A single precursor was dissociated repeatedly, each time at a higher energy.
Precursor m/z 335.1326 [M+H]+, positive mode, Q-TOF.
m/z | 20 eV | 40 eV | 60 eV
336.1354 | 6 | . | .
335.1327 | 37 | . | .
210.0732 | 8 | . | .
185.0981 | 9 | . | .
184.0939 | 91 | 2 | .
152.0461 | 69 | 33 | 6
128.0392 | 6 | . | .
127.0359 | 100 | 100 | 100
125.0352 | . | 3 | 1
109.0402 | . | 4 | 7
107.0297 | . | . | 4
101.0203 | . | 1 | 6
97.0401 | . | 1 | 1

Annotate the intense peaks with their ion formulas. 184.0939 C10H12F2N+, 152.0461 C6H6N3O2+, 127.0359 C7H5F2+. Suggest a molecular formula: C16H16F2N4O2. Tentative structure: Cn1ccnc(NC(=O)N(Cc2c(F)cccc2F)C2CC2)c1=O.
